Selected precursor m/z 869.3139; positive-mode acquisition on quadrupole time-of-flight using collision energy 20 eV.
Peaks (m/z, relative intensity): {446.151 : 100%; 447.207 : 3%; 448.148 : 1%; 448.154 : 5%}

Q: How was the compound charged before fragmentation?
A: [2M+Na]+
Q: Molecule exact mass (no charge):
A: 423.1617
Q: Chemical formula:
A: C23H25N3O3S
Q: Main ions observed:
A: 446.151 C23H25N3NaO3S+
